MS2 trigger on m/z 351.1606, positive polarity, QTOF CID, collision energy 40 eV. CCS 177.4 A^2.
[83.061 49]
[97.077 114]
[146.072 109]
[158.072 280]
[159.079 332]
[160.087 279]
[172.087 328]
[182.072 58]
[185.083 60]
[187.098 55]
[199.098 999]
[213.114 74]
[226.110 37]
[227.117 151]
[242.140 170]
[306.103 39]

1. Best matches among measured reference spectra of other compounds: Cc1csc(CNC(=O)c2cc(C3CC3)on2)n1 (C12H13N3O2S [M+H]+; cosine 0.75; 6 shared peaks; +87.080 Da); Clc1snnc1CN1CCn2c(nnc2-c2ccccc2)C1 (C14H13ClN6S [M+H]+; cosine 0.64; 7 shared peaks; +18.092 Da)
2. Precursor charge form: [M+H]+
3. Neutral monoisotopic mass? 350.1525
4. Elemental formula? C15H22N6O2S
5. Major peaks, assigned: 242.140 C13H16N5+, 199.098 C11H11N4+, 172.087 C10H10N3+, 160.087 C9H10N3+, 158.072 C9H8N3+
6. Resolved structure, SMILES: CN(C)S(=O)(=O)N1CCN(Cc2nc(N)c3ccccc3n2)CC1
